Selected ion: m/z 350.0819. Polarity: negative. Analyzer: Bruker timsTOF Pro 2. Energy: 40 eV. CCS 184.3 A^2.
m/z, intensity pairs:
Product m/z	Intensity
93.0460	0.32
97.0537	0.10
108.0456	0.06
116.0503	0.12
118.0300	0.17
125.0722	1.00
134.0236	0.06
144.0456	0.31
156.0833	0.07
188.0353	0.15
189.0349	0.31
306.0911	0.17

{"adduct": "[M-H]-", "neutral_losses": "CO2 (carbon dioxide) to 306.0911", "formula": "C15H17N3O5S", "name": "1-{[1-(2-methoxyethyl)-1H-pyrazol-4-yl]sulfonyl}-2,3-dihydro-1H-indole-7-carboxylic acid", "smiles": "COCCn1cc(S(=O)(=O)N2CCc3cccc(C(=O)O)c32)cn1"}
